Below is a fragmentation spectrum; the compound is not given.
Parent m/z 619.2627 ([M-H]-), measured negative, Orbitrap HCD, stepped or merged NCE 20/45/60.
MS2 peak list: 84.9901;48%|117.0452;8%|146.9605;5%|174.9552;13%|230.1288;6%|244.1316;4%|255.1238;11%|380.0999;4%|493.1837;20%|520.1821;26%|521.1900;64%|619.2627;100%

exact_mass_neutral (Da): 620.2723
What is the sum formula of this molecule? C33H35F3N6O3
How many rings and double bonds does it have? 18
What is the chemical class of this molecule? Organoheterocyclic compounds > Benzimidazoles
Which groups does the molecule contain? amide; alcohol; aniline nitrogen; benzene ring; imidazole; pyrazole; trifluoromethyl
Connectivity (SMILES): CC(C)CCNC(=O)c1ccc2c(c1)nc(Nc1n[nH]c3ccc(-c4ccccc4OC(F)(F)F)cc13)n2C1CCC(O)CC1
Which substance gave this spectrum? IRAK inhibitor 4
